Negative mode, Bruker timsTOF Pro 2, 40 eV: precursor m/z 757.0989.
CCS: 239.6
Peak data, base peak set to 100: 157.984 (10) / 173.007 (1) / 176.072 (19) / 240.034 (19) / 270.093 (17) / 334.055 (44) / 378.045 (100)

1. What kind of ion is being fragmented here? [2M-H]-
2. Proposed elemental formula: C17H14FNO6S
3. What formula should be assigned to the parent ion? C34H27F2N2O12S2-
4. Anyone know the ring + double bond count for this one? 11
5. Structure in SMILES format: COC(=O)c1ccc2c(c1)CCN2S(=O)(=O)c1cc(C(=O)O)ccc1F
6. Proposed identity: 4-fluoro-3-{[5-(methoxycarbonyl)-2,3-dihydro-1H-indol-1-yl]sulfonyl}benzoic acid
